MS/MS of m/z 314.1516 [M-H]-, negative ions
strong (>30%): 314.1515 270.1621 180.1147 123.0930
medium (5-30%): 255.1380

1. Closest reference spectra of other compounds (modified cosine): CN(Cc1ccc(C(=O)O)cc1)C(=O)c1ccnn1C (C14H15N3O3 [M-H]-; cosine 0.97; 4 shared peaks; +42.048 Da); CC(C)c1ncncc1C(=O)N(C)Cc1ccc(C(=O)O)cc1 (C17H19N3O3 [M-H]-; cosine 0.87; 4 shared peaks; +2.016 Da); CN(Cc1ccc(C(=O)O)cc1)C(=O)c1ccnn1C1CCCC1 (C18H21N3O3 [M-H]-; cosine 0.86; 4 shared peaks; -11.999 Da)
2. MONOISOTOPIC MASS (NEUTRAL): 315.1583
3. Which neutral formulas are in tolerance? C17H21N3O3 (+1.9 ppm), C14H28ClF2NS (-3.3 ppm), C13H27ClFNO4 (-7.6 ppm); 34 CHNOPSFCl formulas within 10 ppm
4. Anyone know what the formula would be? C17H21N3O3
5. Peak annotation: 270.1621 C16H20N3O-; 180.1147 C9H14N3O-; 123.0930 C7H11N2-
6. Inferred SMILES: CC(C)c1cc(C(=O)N(C)Cc2ccc(C(=O)O)cc2)n(C)n1
7. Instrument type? Bruker timsTOF Pro 2
8. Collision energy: stepped 20/40/60 eV
9. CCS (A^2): 192.5
